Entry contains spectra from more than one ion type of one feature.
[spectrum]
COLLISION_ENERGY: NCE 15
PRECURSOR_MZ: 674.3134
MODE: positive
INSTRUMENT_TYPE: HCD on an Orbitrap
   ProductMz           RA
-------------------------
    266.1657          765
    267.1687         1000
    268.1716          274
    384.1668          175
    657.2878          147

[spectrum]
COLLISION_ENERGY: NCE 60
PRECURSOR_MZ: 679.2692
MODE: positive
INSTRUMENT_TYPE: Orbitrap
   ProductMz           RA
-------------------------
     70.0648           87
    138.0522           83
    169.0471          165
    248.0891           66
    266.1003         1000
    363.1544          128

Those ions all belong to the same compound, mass 656.2796 from 674.3134 as [M+NH4]+, 656.2800 from 679.2692 as [M+Na]+.
formula	C30H44N2O14
fragments	from the [M+Na]+ precursor, 363.1544 C18H23N2O6+, 266.1003 C11H17NNaO5+, 169.0471 C6H10NaO4+, 138.0522 C5H9NNaO2+, 70.0648 C4H8N+
smiles	O=C(OCOC(=O)C1CCCN1C(=O)CCCCC(=O)N1CCCC1C(=O)OCOC(=O)OC1CCOCC1)OC1CCOCC1
name	amyloid P-IN-1
